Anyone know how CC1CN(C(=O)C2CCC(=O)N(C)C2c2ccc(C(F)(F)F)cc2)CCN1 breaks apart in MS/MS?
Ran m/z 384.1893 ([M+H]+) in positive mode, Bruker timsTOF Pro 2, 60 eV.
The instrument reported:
Large (> 30 %): 188.0690 [C9H9F3N+]. Medium (5–30 %): 165.0520 185.0580 [C10H8F3+] 159.0423 [C8H6F3+]. Small (≤ 5 %): 99.0925 [C5H11N2+] 169.1343 [C9H17N2O+] 84.0811 [C5H10N+] 127.0874 [C6H11N2O+].
